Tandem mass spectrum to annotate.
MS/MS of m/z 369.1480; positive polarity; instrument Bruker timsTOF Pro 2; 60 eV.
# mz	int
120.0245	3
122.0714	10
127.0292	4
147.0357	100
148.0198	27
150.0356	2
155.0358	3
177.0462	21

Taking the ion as [M+H]+, the neutral mass is 369.1480 - 1.0073 = 368.1407 Da.
Within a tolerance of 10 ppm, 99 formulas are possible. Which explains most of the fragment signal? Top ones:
C15H18F2N6O3 -0.3 ppm, 100%
C16H22FN4O3P -1.7 ppm, 100%
C17H22ClFN4O2 -2.2 ppm, 100%
C18H17FN6O2 +2.8 ppm, 100%
Both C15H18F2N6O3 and C18H17FN6O2 rationalize the MS/MS pattern to the same extent, and the correct formula is C18H17FN6O2 (+2.8 ppm, RDBE 13).
Taking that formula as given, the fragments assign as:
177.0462 C9H6FN2O+, loss of C9H12N4O
148.0198 C8H3FNO+, loss of C10H15N5O
147.0357 C8H4FN2+, loss of C10H14N4O2
127.0292 C8H3N2+, loss of C10H15FN4O2
122.0714 C6H8N3+, loss of C12H10FN3O2
Product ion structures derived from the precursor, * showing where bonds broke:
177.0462 *Cn1cnc2cccc(F)c2c1=O
The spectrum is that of 5-fluoro-3-{2-oxo-2-[4-(pyrimidin-2-yl)piperazin-1-yl]ethyl}-3,4-dihydroquinazolin-4-one, C18H17FN6O2, SMILES n1cccnc1N1CCN(C(=O)Cn2cnc3cccc(F)c3c2=O)CC1.
